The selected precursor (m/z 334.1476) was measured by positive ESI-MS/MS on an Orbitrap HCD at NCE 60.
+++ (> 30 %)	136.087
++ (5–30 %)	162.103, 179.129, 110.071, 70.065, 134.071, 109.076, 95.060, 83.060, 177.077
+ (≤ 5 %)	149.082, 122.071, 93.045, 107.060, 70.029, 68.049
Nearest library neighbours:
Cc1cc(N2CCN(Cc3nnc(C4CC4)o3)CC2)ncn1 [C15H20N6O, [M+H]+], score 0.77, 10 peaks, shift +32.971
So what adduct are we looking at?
[M+H]+
Formula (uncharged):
C16H17F2N5O
Write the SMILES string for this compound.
C1CN(c2ccc(C)nn2)CCN1C(=O)Nc1cc(F)cc(F)c1
